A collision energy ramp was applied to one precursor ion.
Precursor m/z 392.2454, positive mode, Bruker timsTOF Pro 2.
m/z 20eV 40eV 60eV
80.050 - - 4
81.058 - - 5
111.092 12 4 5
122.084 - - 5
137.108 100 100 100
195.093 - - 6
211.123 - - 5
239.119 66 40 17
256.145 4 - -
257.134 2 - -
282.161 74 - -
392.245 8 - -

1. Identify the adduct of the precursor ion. [M+H]+
2. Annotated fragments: 282.161 C17H20N3O+, 239.119 C15H15N2O+, 137.108 C8H13N2+, 111.092 C6H11N2+
3. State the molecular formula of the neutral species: C23H29N5O
4. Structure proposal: Cc1nn(C)c(C)c1C(C)NC(=O)c1nn(-c2ccccc2)c2c1CCCCC2
